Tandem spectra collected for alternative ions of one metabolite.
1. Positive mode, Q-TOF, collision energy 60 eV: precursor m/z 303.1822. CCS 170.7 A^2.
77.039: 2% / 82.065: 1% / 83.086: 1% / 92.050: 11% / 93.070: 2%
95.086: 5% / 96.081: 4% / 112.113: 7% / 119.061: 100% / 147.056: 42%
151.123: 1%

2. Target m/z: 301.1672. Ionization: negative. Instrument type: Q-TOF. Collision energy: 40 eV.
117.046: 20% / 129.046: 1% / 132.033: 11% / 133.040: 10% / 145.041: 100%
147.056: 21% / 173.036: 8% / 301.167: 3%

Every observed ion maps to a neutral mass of 302.1749 from 303.1822 as [M+H]+, 302.1745 from 301.1672 as [M-H]-.
Q: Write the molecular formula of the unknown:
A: C16H22N4O2
Q: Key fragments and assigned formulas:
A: from the [M-H]- precursor, 147.056 C8H7N2O-, 145.041 C8H5N2O-, 133.040 C7H5N2O-, 132.033 C7H4N2O-, 117.046 C7H5N2-
Q: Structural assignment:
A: CC1CCCN(C(=O)Cn2c(=O)[nH]c3ccccc32)C1CN
Q: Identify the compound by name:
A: 1-{2-[2-(aminomethyl)-3-methylpiperidin-1-yl]-2-oxoethyl}-2,3-dihydro-1H-1,3-benzodiazol-2-one
